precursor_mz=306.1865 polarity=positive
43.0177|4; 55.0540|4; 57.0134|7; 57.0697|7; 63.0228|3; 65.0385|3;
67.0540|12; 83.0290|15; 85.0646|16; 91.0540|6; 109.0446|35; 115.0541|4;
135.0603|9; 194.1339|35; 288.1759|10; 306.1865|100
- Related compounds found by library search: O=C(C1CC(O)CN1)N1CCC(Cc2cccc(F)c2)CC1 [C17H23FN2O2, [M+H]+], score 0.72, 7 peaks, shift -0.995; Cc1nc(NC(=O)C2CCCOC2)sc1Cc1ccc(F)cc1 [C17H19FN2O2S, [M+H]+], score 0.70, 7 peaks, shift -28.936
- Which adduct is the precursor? [M+H]+
- Formulas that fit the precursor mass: C18H24FNO2 (+0.4 ppm), C8H22F3N7O2 (+1.7 ppm), C13H25ClFN5 (+3.2 ppm); 7 CHNOPSFCl formulas within 5 ppm
- Proposed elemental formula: C18H24FNO2
- Give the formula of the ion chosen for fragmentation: C18H25FNO2+
- In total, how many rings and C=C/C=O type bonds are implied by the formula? 7
- Can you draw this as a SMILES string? O=C(C1CCOCC1)N1CCCCC(c2ccc(F)cc2)C1
- Instrument: Orbitrap ID-X, MSn scans merged into one pseudo-MS2
- Energy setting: stepped or merged NCE 20/40/45/60
